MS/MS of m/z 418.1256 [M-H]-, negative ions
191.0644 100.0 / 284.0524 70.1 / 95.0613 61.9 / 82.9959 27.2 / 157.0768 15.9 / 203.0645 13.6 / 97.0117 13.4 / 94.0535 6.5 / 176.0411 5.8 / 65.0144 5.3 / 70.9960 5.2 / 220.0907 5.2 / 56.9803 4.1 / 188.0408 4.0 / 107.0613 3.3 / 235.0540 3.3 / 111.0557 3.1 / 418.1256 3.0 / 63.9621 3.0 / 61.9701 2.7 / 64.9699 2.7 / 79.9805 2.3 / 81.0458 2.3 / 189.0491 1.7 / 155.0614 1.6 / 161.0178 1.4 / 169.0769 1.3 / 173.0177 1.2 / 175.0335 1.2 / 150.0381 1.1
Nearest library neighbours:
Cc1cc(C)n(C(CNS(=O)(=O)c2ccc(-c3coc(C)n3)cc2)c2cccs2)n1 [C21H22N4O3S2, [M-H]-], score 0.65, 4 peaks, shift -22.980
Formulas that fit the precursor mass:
C21H18FN7S (+0.1 ppm), C17H21ClF3N5O2 (-1.7 ppm), C20H25N3O3S2 (-2.0 ppm), C18H24F3N3OS2 (+3.8 ppm), C10H20F3N9O4S (+4.2 ppm); 87 CHNOPSFCl formulas within 5 ppm
Top-ranked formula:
C20H25N3O3S2
Which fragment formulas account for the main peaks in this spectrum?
284.0524 C11H14N3O2S2-; 203.0645 C11H11N2S-; 191.0644 C10H11N2S-; 95.0613 C5H7N2-; 82.9959 C4H3S-
Translate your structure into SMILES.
COc1ccc(CCS(=O)(=O)NCC(c2ccsc2)n2nc(C)cc2C)cc1
Instrument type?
Orbitrap ID-X, MSn scans merged into one pseudo-MS2
Collision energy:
merged NCE 20/30/40/60
